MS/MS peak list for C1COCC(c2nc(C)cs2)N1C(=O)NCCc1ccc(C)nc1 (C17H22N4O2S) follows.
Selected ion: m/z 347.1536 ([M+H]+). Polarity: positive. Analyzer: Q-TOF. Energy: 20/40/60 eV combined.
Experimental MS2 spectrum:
73.011 (41) | 86.060 (258) = C4H8NO+ | 100.022 (999) = C4H6NS+ |
102.018 (51) | 107.074 (80) = C7H9N+ | 120.082 (69) = C8H10N+ |
142.033 (83) = C6H8NOS+ | 163.087 (380) = C9H11N2O+ | 185.075 (617) = C8H13N2OS+ |
187.073 (39) | 211.054 (37) | 347.154 (181) = C17H23N4O2S+
